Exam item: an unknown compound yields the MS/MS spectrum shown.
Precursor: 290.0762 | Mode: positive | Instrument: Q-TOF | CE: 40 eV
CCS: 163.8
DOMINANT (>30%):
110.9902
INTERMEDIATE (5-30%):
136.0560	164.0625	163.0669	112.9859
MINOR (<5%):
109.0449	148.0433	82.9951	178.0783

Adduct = [M+H]+
Formula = C14H12FN3OS
Groups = aniline nitrogen, benzene ring, thiophene, aryl fluoride
Smiles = Cc1cc(F)ccc1NCc1noc(-c2cccs2)n1
